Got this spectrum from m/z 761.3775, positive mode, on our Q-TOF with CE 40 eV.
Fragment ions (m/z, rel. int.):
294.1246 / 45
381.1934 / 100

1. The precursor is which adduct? [2M+H]+
2. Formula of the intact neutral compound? C21H24N4O3
3. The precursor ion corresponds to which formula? C42H49N8O6+
4. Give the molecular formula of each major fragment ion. 381.1934 C21H25N4O3+; 294.1246 C17H16N3O2+
5. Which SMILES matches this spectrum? Cc1ccc(C(=O)N2CCOCC2)cc1NC(=O)c1ccc(NC2CC2)nc1
6. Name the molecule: 6-(cyclopropylamino)-N-[2-methyl-5-(morpholine-4-carbonyl)phenyl]pyridine-3-carboxamide
